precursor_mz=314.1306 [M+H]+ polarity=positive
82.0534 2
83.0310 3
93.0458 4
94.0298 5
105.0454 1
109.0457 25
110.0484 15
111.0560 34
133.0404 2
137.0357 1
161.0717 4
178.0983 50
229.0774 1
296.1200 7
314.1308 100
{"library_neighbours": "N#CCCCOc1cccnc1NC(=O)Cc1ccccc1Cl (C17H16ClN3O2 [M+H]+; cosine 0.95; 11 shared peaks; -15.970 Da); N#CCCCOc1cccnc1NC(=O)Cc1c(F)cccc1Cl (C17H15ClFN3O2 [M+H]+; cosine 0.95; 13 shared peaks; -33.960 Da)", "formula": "C17H16FN3O2", "fragments": "296.1200 C17H15FN3O+, 109.0457 C7H6F+", "rdbe": "11", "smiles": "N#CCCCOc1cccnc1NC(=O)Cc1cccc(F)c1", "name": "N-[3-(3-cyanopropoxy)pyridin-2-yl]-2-(3-fluorophenyl)acetamide", "instrument": "Bruker timsTOF Pro 2", "collision_energy": "20/40/60 eV combined", "ccs": "170.5"}
